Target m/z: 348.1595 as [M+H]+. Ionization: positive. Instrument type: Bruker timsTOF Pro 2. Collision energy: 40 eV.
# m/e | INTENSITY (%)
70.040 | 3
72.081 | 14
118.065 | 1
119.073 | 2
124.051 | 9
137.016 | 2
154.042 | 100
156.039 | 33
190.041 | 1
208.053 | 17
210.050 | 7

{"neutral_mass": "347.1513", "fragments": "208.053 C11H11ClNO+, 154.042 C8H9ClN+, 124.051 C5H6N3O+, 72.081 C4H10N+, 70.040 C2H4N3+", "formula": "C17H22ClN5O", "rdbe": "9", "groups": "amide; tertiary amine; benzene ring; pyrrolidine; aryl chloride", "smiles": "O=C(CCn1cncn1)NCC(c1ccccc1Cl)N1CCCC1"}
